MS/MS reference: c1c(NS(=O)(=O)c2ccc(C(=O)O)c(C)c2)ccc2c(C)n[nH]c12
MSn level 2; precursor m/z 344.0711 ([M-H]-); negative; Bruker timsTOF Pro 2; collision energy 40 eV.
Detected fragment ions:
mass/charge	rel_int	label
91.054	159	C7H7-
107.050	69	C7H7O-
135.045	31	C8H7O2-
151.040	28
155.017	999	C7H7O2S-
236.117	31
